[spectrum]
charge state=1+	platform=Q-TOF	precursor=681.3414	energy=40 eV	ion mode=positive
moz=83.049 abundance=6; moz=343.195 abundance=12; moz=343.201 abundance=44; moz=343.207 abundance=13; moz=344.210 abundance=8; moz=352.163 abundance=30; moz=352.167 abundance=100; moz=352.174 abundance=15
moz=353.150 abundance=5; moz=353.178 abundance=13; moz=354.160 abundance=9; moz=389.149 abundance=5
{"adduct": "[2M+Na]+", "formula": "C15H27N3O3S", "precursor_ion": "C30H54N6NaO6S2+", "fragments": "83.049 C5H7O+", "groups": "sulfonamide; urea; piperidine", "smiles": "C1CC(CNC(=O)N2CCC(C=C)CC2)CCN1S(C)(=O)=O"}
